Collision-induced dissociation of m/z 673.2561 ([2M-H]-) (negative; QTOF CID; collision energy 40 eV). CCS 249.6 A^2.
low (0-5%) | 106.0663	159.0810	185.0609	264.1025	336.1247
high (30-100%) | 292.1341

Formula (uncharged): C20H19NO4. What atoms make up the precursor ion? C40H37N2O8-. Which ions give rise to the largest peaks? 336.1247 C20H18NO4-; 292.1341 C19H18NO2-. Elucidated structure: O=C(O)Cc1cccc(NC(=O)C2CC23CCOc2ccccc23)c1.
